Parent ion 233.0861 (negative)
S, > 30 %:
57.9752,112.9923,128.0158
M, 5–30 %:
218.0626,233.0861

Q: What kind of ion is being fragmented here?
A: [M-H]-
Q: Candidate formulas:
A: C10H16ClFN2O (-0.6 ppm), C11H14N4S (-2.3 ppm), C10H18O4S (+3.4 ppm); 8 CHNOPSFCl formulas within 5 ppm
Q: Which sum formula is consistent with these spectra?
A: C11H14N4S
Q: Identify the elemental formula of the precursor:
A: C11H13N4S-
Q: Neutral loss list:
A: CH3 (a methyl radical) to 218.0626
Q: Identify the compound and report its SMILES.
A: n1c(SC)n[nH]c1NCc1cccc(C)c1
Q: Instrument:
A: Orbitrap ID-X
Q: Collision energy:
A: NCE 30
